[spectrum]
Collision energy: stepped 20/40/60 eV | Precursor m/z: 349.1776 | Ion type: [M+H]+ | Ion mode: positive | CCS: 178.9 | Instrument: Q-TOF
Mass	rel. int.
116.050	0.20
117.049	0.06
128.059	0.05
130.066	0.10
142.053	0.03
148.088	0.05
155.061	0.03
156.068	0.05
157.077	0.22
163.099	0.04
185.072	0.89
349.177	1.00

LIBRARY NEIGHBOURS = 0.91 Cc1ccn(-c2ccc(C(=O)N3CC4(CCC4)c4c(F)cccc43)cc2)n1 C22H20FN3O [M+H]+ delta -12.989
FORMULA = C19H20N6O
FRAGMENTS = 185.072 C11H9N2O+, 157.077 C10H9N2+, 116.050 C8H6N+
SMILES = CNc1cc2c(nn1)CCN(C(=O)c1ccc(-n3nccc3C)cc1)C2
